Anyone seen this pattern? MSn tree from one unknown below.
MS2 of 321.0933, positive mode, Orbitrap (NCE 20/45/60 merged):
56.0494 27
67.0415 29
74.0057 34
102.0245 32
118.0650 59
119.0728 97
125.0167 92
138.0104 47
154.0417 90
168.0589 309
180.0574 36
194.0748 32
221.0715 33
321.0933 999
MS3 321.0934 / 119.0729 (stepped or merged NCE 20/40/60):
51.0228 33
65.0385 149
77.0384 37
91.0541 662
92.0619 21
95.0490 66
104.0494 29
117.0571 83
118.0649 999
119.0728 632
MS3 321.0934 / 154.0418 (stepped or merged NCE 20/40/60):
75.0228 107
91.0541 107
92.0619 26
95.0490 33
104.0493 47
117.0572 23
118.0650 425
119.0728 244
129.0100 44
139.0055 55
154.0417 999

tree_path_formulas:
C15H18ClN4S+, minus C7H9ClN3S gives C8H9N+
C15H18ClN4S+, minus C7H9N3S gives C8H9ClN+
Adduct:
[M+H]+
Give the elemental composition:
C15H17ClN4S
Structure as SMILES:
C1CC1c1nnc(N2CCN(c3cccc(Cl)c3)CC2)s1
